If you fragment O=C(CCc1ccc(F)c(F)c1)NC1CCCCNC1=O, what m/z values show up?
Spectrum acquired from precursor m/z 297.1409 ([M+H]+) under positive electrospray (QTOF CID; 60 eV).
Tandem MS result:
strong (>30%): 84.082
medium (5-30%): 101.039 121.046 127.036 141.052
weak (<5%): 75.024 91.055 101.020 115.036
